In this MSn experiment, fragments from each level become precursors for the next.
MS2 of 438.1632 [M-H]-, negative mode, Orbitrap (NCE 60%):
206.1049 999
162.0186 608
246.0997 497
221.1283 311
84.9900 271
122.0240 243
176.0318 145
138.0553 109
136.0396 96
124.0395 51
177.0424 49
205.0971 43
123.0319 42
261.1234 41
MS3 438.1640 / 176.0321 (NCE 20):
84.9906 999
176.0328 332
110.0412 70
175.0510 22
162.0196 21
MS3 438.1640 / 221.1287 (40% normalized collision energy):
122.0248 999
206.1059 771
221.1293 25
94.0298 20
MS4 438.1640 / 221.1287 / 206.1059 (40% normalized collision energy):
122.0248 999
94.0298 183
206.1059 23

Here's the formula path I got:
C21H23F3N3O4-, minus C9H6F3NO2 gives C12H17N2O2-, minus CH3 gives C11H14N2O2-
{"formula": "C21H24F3N3O4", "smiles": "COc1cn(CC(=O)Nc2ccc(OC(F)(F)F)cc2)c(CN2CCCCC2)cc1=O"}
